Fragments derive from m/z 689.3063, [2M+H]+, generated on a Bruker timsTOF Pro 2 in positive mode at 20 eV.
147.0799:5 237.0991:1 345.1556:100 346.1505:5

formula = C17H20N4O4
fragments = 345.1556 C17H21N4O4+, 147.0799 C10H11O+
smiles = COc1ccc(C2(NC(=O)c3cn(C4COCC4O)nn3)CC2)cc1
